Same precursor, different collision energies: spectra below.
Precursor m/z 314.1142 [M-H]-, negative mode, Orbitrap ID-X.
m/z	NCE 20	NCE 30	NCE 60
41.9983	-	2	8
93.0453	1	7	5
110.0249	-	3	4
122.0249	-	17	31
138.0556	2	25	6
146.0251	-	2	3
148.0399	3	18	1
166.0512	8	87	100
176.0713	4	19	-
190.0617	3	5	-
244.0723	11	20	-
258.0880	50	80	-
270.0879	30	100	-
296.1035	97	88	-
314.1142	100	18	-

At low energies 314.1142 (C16H16N3O4-) dominates the spectrum; 166.0512 (C8H8NO3-) does so at high energies.
Question: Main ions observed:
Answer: 296.1035 C16H14N3O3-; 270.0879 C14H12N3O3-; 258.0880 C13H12N3O3-; 244.0723 C12H10N3O3-; 176.0713 C10H10NO2-; 166.0512 C8H8NO3-; 148.0399 C8H6NO2-; 138.0556 C7H8NO2-
Question: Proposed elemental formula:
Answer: C16H17N3O4
Question: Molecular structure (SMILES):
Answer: CC(C(=O)Nc1ccncc1)N1C(=O)C2C3CCC(O3)C2C1=O
